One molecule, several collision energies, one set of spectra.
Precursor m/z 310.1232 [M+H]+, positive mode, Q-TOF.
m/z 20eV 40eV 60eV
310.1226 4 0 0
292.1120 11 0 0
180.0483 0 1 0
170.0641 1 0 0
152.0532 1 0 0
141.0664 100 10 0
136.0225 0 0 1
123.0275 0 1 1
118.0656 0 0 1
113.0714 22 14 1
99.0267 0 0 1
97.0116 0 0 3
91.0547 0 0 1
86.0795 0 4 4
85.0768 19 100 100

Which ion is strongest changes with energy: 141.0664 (C6H9N2O2+) at the low end, 85.0768 (C4H9N2+) at the high end.
FORMULA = C14H19N3O3S
SMILES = O=C1CNCCN1CC(=O)N1CCOC(c2cccs2)C1
NAME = 1-{2-oxo-2-[2-(thiophen-2-yl)morpholin-4-yl]ethyl}piperazin-2-one
